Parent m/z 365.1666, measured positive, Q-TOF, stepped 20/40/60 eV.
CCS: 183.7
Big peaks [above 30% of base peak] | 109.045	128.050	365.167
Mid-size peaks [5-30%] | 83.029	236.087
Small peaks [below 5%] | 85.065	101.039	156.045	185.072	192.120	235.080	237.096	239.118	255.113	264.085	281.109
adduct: [M+H]+
formula: C22H21FN2O2
smiles: O=C(c1nccc2ccccc12)N(Cc1cccc(F)c1)CC1CCCO1
name: N-[(3-fluorophenyl)methyl]-N-[(oxolan-2-yl)methyl]isoquinoline-1-carboxamide
